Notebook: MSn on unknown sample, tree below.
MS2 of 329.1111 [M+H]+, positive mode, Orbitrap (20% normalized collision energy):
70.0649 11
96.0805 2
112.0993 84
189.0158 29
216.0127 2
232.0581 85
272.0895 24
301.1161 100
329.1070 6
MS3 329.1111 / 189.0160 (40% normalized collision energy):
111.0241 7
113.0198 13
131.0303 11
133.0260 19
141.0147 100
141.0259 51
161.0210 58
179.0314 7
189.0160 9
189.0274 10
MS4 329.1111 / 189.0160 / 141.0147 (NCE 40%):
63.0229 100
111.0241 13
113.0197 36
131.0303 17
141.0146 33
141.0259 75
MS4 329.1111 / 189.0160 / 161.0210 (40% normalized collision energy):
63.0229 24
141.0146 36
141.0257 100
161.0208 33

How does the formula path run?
C15H16F3N2O3+, minus C7H12N2O gives C8H4F3O2+, minus CHFO gives C7H3F2O+
C15H16F3N2O3+, minus C7H12N2O gives C8H4F3O2+, minus CO gives C7H4F3O+
Best-fit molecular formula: C15H15F3N2O3
Best-matching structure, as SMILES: O=C(c1cc(O)ccc1C(F)(F)F)N1CCN(C2CC2)C(=O)C1
